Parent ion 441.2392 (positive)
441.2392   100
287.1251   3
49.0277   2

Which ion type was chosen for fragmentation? [M+H]+. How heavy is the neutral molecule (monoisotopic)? 440.2325. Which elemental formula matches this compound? C26H28N6O. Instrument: Orbitrap ID-X. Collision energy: 20% (normalized).
